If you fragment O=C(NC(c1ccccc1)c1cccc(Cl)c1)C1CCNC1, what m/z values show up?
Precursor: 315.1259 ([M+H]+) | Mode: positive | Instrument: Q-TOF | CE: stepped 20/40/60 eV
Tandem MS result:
m/z 201.047 [100] C13H10Cl+; 166.078 [75] C13H10+; 165.070 [72] C13H9+; 315.127 [15] C18H20ClN2O+
